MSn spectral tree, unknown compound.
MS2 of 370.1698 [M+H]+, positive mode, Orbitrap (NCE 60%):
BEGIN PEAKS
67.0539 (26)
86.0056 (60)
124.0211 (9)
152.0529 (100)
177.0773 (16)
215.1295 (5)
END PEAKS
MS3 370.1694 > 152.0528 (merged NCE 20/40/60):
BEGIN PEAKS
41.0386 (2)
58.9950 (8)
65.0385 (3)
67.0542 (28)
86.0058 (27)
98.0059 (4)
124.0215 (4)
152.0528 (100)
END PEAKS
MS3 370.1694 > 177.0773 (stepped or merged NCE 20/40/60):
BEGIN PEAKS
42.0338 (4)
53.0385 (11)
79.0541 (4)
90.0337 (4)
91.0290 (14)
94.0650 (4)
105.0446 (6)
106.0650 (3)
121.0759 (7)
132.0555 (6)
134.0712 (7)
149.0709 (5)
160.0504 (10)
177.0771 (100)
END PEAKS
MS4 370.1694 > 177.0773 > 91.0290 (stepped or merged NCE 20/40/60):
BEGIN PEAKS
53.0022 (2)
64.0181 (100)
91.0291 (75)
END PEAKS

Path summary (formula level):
C19H24N5OS+ -(C11H14N4O)-> C8H10NS+
C19H24N5OS+ -(C11H15NS)-> C8H9N4O+
formula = C19H23N5OS
smiles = c1c(C)nc2c(cnn2C(C)C)c1C(=O)NC1(c2nccs2)CCCC1
name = 6-methyl-1-(propan-2-yl)-N-[1-(1,3-thiazol-2-yl)cyclopentyl]-1H-pyrazolo[3,4-b]pyridine-4-carboxamide
